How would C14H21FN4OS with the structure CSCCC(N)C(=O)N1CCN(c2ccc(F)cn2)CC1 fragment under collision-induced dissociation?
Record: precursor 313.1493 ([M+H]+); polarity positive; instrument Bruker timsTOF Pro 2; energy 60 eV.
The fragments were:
mz	rel_int
76.018	31
96.024	400
112.056	114
113.051	83
122.040	33
123.036	31
125.050	20
137.052	134
139.067	999
165.083	78
